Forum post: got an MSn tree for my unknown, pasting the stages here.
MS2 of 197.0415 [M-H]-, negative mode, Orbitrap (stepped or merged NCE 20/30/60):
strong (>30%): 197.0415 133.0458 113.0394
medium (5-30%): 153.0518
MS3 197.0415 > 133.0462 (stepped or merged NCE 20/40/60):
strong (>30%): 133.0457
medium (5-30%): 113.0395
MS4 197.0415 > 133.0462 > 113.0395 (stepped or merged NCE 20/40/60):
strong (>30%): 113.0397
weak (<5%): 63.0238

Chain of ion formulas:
C10H7F2O2- -(CHFO2)-> C9H6F- -(FH)-> C9H5-
Assigned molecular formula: C10H8F2O2. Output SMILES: O=C(O)C1CC1c1cccc(F)c1F.
